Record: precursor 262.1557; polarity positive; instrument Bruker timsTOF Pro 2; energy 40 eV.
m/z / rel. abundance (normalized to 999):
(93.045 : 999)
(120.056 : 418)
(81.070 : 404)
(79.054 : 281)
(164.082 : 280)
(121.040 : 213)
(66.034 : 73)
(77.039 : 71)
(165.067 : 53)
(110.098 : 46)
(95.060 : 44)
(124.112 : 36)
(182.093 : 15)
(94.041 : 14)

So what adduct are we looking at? [M+H]+
What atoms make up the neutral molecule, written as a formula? C14H19N3O2
Please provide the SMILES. Cc1cnc(C(=O)N2CCOC3(CCCC3)C2)cn1
